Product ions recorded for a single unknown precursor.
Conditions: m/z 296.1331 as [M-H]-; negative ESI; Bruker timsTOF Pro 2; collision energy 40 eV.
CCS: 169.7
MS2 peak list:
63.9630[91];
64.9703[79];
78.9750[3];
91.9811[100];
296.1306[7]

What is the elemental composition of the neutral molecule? C15H23NO3S
What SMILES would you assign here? O=S(=O)(Cc1ccccc1)NCC1(CCO)CCCC1
